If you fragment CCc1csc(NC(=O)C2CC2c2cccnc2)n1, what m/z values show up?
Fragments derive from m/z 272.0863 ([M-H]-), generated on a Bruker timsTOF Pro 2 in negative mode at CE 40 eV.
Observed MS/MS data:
strong (>30%): 186.0679 118.0664 [C8H8N-] 116.0511 [C8H6N-]
medium (5-30%): 144.0457 [C9H6NO-] 127.0336 [C5H7N2S-] 126.0259 [C5H6N2S-] 97.9944 [C3H2N2S-]
weak (<5%): 111.0031 [C4H3N2S-]
CCS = 170.8
